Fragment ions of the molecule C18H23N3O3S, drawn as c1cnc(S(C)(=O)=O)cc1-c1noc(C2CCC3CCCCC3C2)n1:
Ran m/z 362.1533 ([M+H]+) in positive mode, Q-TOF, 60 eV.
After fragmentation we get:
high (over 30%)	81.0704	95.0861	119.0245	137.0351
mid (5 to 30%)	79.0544	91.0546	93.0704	103.0296	121.0402	136.0513	137.1332	199.0179	282.1608	283.1681	300.1728
low (up to 5%)	77.0389	92.0369	105.0702	136.0271	174.0668
CCS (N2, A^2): 197.7
